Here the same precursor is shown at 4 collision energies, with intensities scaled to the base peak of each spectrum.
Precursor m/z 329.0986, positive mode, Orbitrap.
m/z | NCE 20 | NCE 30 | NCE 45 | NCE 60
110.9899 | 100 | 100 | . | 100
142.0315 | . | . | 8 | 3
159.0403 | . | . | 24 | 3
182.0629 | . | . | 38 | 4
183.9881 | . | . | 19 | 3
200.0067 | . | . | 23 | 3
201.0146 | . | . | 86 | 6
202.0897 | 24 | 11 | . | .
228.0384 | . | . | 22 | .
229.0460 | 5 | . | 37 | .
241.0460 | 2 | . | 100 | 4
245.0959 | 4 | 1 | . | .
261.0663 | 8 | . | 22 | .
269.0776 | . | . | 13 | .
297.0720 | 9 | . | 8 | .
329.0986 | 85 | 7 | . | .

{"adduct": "[M+H]+", "fragments": "269.0776 C12H17N2OS2+; 241.0460 C10H13N2OS2+; 229.0460 C9H13N2OS2+; 228.0384 C9H12N2OS2+; 202.0897 C9H16NO2S+; 182.0629 C9H12NOS+; 110.9899 C5H3OS+", "formula": "C14H20N2O3S2", "smiles": "C1(CNC(=O)c2ccsc2)CCN(S(=O)(=O)C2CC2)CC1"}
